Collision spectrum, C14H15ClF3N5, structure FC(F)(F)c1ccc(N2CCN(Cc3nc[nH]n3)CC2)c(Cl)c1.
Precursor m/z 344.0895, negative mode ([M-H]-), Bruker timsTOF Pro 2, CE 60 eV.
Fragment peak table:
strong (>30%): 81.0339 [C3H3N3-] 193.9994 [C7H4ClF3N-]
medium (5-30%): 158.0222 [C7H3F3N-] 173.9930 [C7H3ClF2N-]
weak (<5%): 121.0520 [C5H5N4-] 123.0675 [C5H7N4-] 138.0158 [C7H2F2N-] 145.0257 [C7H4F3-]
